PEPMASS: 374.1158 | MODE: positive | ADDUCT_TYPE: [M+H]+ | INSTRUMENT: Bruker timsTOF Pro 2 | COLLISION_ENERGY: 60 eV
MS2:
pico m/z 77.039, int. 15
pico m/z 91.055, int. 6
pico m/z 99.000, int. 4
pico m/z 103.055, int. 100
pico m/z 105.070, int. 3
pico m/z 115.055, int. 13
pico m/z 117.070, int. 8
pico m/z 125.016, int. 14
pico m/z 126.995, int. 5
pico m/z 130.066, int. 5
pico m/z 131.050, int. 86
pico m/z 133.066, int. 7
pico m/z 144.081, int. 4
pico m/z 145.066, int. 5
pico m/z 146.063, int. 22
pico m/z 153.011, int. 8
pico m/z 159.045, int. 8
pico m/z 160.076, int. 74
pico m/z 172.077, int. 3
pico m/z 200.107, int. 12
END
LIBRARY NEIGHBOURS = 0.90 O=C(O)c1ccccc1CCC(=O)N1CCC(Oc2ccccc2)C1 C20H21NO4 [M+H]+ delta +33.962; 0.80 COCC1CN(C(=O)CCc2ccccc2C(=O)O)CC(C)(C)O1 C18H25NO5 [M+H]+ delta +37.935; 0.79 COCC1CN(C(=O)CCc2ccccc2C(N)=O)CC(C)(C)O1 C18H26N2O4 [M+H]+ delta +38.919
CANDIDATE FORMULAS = C20H20ClNO4 (+1.2 ppm), C18H25ClFNS2 (-4.2 ppm), C10H20FN5O7S (+4.8 ppm), C13H22F3N3O2S2 (-5.4 ppm), C13H25ClFN3O2S2 (+6.6 ppm); 115 CHNOPSFCl formulas within 10 ppm
FORMULA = C20H20ClNO4
FRAGMENTS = 160.076 C10H10NO+; 146.063 C9H8NO+; 131.050 C9H7O+; 103.055 C8H7+; 77.039 C6H5+
RDBE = 11
SMILES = C1(Oc2ccccc2Cl)CCN(C(=O)CCc2ccccc2C(=O)O)C1
